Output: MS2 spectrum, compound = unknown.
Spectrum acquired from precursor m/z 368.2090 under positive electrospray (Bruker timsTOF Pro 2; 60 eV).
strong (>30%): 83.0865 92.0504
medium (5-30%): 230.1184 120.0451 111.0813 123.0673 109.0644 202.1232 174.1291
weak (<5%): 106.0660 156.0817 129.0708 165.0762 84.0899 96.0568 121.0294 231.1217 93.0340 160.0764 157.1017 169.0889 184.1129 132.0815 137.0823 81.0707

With [M+H]+ as the ion type, we get M = 368.2090 - 1.0073 = 367.2017.
Neutral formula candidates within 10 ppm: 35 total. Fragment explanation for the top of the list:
C17H26FN5O3 -0.7 ppm, 96%
C20H25N5O2 +2.4 ppm, 96%
C17H29N5O2S -6.7 ppm, 97%
Rather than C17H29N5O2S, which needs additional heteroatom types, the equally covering C20H25N5O2 is selected (+2.4 ppm, RDBE 11).
Peak-by-peak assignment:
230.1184 C14H16NO2+, loss of C6H10N4
123.0673 C5H7N4+, loss of C15H19NO2
120.0451 C7H6NO+, loss of C13H20N4O
111.0813 C7H11O+, loss of C13H15N5O
109.0644 C7H9O+, loss of C13H17N5O
92.0504 C6H6N+, loss of C14H20N4O2
83.0865 C6H11+, loss of C14H15N5O2
Fragmentation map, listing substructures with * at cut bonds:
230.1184 *C(=O)c1cccc(NC(=O)C2CCCCC2)c1
111.0813 *C(=O)C1CCCCC1
109.0644 *C(=O)C1CCCCC1
92.0504 *Nc1cccc(*)c1
The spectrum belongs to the C20H25N5O2 compound CN(C)c1ncncc1NC(=O)c1cccc(NC(=O)C2CCCCC2)c1.
